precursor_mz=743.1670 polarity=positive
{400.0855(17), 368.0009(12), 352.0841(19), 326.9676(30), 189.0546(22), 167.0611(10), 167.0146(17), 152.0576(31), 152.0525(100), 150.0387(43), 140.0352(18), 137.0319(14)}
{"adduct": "[2M+H]+", "formula": "C17H16F3NO3S", "fragments": "152.0525 C8H10NS+", "groups": "amide; methoxy; benzene ring; thiophene; trifluoromethyl", "smiles": "COc1ccc(CNC(=O)c2cc3c(s2)CCOC3)c(C(F)(F)F)c1", "instrument": "Bruker timsTOF Pro 2", "collision_energy": "60 eV", "ccs": "249.7"}
